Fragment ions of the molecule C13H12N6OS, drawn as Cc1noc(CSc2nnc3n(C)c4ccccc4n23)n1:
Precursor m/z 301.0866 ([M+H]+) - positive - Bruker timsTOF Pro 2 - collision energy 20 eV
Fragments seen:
    301.0870 100
    204.0468 68
    175.0327 13
    245.0493 11
    203.0391 7
    206.0447 4
    146.0713 3
    217.0536 2
CCS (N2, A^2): 164.6
